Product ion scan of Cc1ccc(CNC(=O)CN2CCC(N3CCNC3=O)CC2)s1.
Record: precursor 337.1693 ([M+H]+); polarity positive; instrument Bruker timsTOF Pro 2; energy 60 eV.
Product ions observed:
67.054,5%[C5H7+] 77.039,13%[C6H5+] 78.046,10%[C6H6+] 85.040,5%[C3H5N2O+] 96.081,7%[C6H10N+] 111.027,100%[C6H7S+] 113.022,5% 125.072,4%[C6H9N2O+] 139.087,24%[C7H11N2O+]
CCS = 184.5
